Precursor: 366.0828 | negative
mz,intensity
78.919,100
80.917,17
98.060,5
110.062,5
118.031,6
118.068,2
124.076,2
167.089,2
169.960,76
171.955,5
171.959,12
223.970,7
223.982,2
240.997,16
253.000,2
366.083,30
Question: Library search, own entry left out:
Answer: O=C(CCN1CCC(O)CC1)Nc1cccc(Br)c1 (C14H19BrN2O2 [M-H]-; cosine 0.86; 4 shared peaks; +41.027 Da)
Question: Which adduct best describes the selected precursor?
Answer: [M-H]-
Question: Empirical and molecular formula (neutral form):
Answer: C16H22BrN3O2
Question: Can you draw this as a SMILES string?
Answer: CNC(=O)C1CCN(C(C)C(=O)Nc2cccc(Br)c2)CC1
Question: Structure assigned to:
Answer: 1-{1-[(3-bromophenyl)carbamoyl]ethyl}-N-methylpiperidine-4-carboxamide
Question: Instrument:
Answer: Bruker timsTOF Pro 2
Question: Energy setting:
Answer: 40 eV
Question: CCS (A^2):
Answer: 178.0
